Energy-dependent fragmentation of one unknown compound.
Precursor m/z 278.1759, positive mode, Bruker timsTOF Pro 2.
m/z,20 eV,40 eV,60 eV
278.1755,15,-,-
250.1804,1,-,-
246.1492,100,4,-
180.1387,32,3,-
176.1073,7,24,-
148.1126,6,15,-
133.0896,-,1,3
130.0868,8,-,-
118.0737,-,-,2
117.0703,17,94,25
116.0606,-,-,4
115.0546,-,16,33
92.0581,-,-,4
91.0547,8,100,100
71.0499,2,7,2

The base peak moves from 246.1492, C15H20NO2+, at the lowest energy to 91.0547, C7H7+, at the highest.
1. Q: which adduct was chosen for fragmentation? [M+H]+
2. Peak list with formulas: 246.1492 C15H20NO2+; 180.1387 C11H18NO+; 176.1073 C11H14NO+; 148.1126 C10H14N+; 117.0703 C9H9+; 115.0546 C9H7+; 91.0547 C7H7+
3. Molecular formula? C16H23NO3
4. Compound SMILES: C1COC(C(=O)N(C)C(COC)Cc2ccccc2)C1
